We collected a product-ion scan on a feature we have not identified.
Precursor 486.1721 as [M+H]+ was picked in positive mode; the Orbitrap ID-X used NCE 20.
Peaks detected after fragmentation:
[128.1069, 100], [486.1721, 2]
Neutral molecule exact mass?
485.1630
Parent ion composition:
C24H26ClFN5O3+
Going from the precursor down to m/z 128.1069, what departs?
C17H12ClFN4O2
What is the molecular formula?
C24H25ClFN5O3
Sum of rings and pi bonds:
14
Predicted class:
Benzodiazines
Annotated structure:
C=CC(=O)Nc1cc2c(Nc3ccc(F)c(Cl)c3)ncnc2cc1OCCCN1CCOCC1
Compound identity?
Canertinib
